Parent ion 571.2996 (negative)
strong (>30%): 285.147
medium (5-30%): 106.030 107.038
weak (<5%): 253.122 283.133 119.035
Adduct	[2M-H]-
Formula	C14H18N6O
Smiles	CCn1cc(C2OCCC2CNc2[nH]ncc2C#N)cn1
Instrument	Bruker timsTOF Pro 2
Collision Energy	60 eV
Ccs	231.7
